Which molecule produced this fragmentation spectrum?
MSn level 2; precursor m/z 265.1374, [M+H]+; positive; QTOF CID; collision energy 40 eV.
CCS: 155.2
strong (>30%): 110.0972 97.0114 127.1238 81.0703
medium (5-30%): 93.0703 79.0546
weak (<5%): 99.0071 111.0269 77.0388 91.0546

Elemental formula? C14H20N2OS
Structure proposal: NC1CCC2CN(C(=O)CCc3cccs3)CC12
